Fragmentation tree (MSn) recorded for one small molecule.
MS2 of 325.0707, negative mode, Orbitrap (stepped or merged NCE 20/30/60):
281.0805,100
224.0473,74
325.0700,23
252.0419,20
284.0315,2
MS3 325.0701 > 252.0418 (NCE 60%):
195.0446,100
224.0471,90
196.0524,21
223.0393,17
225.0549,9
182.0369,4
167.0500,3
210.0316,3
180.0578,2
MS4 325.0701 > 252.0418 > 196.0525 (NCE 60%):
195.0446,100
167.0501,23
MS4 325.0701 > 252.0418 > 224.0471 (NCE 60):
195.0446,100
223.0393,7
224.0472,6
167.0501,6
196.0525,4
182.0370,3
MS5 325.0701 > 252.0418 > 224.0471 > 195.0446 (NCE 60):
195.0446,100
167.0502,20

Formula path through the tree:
C18H13O6- -(C3H5O2)-> C15H8O4- -(C2O2)-> C13H8O2-
C18H13O6- -(C3H5O2)-> C15H8O4- -(CO)-> C14H8O3- -(CHO)-> C13H7O2-
ADDUCT	[M-H]-
FORMULA	C18H14O6
CLASS	Anthracenecarboxylic acids and derivatives
SMILES	CCCc1c(C(=O)O)cc2c(c1O)C(=O)c1c(O)cccc1C2=O
